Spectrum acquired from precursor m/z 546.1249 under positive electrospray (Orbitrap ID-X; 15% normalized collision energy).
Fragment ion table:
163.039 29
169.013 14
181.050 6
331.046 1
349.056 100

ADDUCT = [M+NH4]+
FORMULA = C25H20O13
FRAGMENTS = 349.056 C16H13O9+; 181.050 C9H9O4+; 169.013 C7H5O5+; 163.039 C9H7O3+
DIAGNOSTIC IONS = 163.039 = caffeoyl acylium
CLASS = Tetracarboxylic acids and derivatives
NAME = (2S,3R,4R)-3,4-bis[[(E)-3-(3,4-dihydroxyphenyl)prop-2-enoyl]oxy]-3,4-dihydro-2H-pyran-2,6-dicarboxylic acid
SMILES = O=C(C=Cc1ccc(O)c(O)c1)OC1C=C(C(=O)O)OC(C(=O)O)C1OC(=O)C=Cc1ccc(O)c(O)c1
